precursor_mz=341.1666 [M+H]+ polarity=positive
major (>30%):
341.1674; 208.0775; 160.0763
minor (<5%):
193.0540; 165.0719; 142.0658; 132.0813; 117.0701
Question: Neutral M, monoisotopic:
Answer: 340.1587
Question: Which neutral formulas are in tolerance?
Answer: C14H29ClN2O3S (+1.7 ppm), C20H21FN2O2 (+1.8 ppm), C13H26F2N4S2 (+7.7 ppm), C10H25ClN8OS (+9.6 ppm); 45 CHNOPSFCl formulas within 10 ppm
Question: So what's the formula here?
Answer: C20H21FN2O2
Question: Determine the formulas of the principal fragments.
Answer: 208.0775 C11H11FNO2+
Question: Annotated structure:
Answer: c1ccc2c(c1)CCN(C(=O)N1CCc3cc(OC)c(F)cc3C1)C2
Question: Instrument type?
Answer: Bruker timsTOF Pro 2
Question: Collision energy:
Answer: 20 eV
Question: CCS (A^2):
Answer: 181.9
